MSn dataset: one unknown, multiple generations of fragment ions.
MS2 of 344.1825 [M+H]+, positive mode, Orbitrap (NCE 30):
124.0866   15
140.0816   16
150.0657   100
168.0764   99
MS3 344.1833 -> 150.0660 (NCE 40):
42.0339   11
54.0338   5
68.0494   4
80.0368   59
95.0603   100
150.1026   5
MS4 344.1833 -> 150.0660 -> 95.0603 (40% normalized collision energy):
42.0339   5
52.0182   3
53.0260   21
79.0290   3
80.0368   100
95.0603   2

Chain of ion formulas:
C16H22N7O2+ -(C9H14N4O)-> C7H8N3O+ -(C2HNO)-> C5H7N2+
FORMULA	C16H21N7O2
SMILES	Cc1cc(N2CCC(NC(=O)c3cnc(N(C)C)cn3)C2=O)n(C)n1
